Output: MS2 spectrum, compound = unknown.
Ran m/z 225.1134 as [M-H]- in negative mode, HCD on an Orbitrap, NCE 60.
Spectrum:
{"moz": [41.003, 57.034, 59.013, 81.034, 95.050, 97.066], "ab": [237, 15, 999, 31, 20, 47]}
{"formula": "C12H18O4", "class": "Lipids and lipid-like molecules > Fatty Acyls > Lineolic acids and derivatives", "groups": "carboxylic acid, ketone, alcohol", "smiles": "O=C(O)CC1CCC(=O)C1CC=CCCO", "name": "12-hydroxyjasmonic acid", "reported_from": "Solanum tuberosum, Solanum lycopersicum, Origanum vulgare, Solanum demissum and others"}
